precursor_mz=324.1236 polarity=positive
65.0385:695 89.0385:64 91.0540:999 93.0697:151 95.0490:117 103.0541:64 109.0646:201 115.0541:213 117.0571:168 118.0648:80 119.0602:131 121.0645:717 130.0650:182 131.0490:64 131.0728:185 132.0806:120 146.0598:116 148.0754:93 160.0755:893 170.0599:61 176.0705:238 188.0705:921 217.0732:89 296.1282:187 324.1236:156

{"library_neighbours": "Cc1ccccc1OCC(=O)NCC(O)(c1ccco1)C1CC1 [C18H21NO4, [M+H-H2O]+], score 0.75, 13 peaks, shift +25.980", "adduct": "[M+H-H2O]+", "formula": "C19H19NO5", "precursor_ion": "C19H18NO4+", "smiles": "Cc1ccccc1OCC(=O)NCC(O)(c1ccoc1)c1ccco1", "instrument": "Orbitrap ID-X, MSn scans merged into one pseudo-MS2", "collision_energy": "NCE 15/20/30/40/60 merged"}
